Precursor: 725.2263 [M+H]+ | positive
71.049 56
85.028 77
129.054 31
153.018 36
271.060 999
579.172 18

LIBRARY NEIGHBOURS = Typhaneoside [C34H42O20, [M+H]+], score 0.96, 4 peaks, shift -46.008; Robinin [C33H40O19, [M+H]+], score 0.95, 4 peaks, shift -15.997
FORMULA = C33H40O18
NAME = Ligustroflavone
SMILES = CC1OC(OCC2OC(Oc3cc(O)c4c(=O)cc(-c5ccc(O)cc5)oc4c3)C(OC3OC(C)C(O)C(O)C3O)C(O)C2O)C(O)C(O)C1O
MAIN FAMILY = Oleaceae
INSTRUMENT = Orbitrap ID-X
COLLISION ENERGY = stepped or merged NCE 15/20/30/60
